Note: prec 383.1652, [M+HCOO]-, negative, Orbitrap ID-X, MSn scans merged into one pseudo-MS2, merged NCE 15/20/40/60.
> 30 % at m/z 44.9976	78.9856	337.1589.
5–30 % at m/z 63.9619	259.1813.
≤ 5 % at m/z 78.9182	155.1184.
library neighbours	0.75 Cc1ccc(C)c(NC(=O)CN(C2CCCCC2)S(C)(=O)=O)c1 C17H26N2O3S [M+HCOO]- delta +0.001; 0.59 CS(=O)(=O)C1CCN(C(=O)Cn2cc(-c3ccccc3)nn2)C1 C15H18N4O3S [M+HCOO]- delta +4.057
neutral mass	338.1664
formula	C17H26N2O3S
smiles	CC(NC(=O)CN(C1CCCCC1)S(C)(=O)=O)c1ccccc1
